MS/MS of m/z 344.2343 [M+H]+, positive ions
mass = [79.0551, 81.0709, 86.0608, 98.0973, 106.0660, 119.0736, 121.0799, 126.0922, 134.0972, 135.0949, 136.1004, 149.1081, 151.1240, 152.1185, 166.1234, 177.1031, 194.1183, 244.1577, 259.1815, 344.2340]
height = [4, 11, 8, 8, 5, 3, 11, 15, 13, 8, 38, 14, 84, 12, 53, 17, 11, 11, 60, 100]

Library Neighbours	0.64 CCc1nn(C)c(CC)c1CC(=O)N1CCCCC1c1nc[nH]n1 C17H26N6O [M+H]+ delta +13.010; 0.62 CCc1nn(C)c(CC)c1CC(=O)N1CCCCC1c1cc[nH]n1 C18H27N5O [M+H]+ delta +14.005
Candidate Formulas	C13H29N9S (+1.1 ppm), C18H34NO3P (-1.8 ppm), C20H29N3O2 (+3.0 ppm), C14H31F2N3O4 (-3.6 ppm), C15H30ClN7 (+5.5 ppm); 19 CHNOPSFCl formulas within 10 ppm
Formula	C20H29N3O2
Precursor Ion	C20H30N3O2+
Smiles	c1(NC(=O)C2CCC(NC(=O)C3CC3)CC2)cccc(N(C)C)c1C
Instrument	Bruker timsTOF Pro 2
Collision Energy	stepped 20/40/60 eV
Ccs	200.9
